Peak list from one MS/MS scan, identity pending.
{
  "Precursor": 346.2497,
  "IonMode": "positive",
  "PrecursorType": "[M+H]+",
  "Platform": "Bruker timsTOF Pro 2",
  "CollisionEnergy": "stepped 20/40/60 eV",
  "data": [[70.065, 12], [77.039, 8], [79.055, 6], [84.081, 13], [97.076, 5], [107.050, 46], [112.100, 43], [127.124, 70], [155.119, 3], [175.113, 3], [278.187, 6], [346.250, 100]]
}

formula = C20H31N3O2
smiles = CC1CN(C)CCN1CC(=O)NCc1ccccc1OC1CCCC1
